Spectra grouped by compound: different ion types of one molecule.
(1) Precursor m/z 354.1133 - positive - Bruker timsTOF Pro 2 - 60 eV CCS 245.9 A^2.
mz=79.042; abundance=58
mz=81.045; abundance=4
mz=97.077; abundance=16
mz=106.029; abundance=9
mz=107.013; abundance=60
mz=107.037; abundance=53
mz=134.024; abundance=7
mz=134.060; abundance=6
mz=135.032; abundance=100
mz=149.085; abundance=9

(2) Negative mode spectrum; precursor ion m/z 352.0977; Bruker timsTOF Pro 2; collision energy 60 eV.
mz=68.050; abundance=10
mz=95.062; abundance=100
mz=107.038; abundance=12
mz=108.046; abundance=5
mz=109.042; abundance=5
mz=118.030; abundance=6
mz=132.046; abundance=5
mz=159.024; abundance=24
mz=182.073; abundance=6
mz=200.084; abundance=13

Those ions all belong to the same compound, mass 353.1060 from 354.1133 as [M+H]+; 353.1050 from 352.0977 as [M-H]-.
{"formula": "C15H19N3O5S", "fragments": "from the [M+H]+ precursor, 135.032 C7H5NO2+, 107.037 C6H5NO+, 107.013 C6H3O2+, 97.077 C5H9N2+, 79.042 C5H5N+", "smiles": "Cc1cnn(C)c1S(=O)(=O)Nc1cccc(C(=O)O)c1OC(C)C"}
